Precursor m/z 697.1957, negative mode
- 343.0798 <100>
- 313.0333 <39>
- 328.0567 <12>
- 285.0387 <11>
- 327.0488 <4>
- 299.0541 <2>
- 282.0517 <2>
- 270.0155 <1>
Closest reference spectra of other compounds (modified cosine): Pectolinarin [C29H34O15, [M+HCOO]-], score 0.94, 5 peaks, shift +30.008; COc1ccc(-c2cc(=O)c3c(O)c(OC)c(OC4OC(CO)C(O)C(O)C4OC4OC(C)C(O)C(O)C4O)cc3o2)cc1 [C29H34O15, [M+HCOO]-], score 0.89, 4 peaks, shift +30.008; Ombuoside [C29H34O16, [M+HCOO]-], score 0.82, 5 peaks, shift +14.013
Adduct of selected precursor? [M+HCOO]-
Which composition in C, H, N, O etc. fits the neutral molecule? C30H36O16
What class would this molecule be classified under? Phenylpropanoids and polyketides > Flavonoids > Flavonoid glycosides
Can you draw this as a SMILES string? COc1cc(-c2cc(=O)c3c(O)cc(OC4OC(COC5OC(C)C(O)C(O)C5O)C(O)C(O)C4O)cc3o2)cc(OC)c1OC
Instrument: Orbitrap ID-X, MSn scans merged into one pseudo-MS2
Collision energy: stepped or merged NCE 15/20/40/60
